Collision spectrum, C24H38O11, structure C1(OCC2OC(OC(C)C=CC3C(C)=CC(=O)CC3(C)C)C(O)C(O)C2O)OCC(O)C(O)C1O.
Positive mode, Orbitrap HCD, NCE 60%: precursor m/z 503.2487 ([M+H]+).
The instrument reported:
(69.0333,6%) "C4H5O+"
(79.0540,4%) "C6H7+"
(81.0696,9%) "C6H9+"
(91.0541,3%) "C7H7+"
(105.0696,5%) "C8H9+"
(107.0853,26%) "C8H11+"
(109.0646,8%) "C7H9O+"
(109.1009,6%) "C8H13+"
(121.1010,17%) "C9H13+"
(122.0725,4%) "C8H10O+"
(133.1010,100%) "C10H13+"
(135.0803,21%) "C9H11O+"
(137.0960,80%) "C9H13O+"
(149.1324,16%) "C11H17+"
(173.1326,5%) "C13H17+"
(191.1432,3%) "C13H19O+"
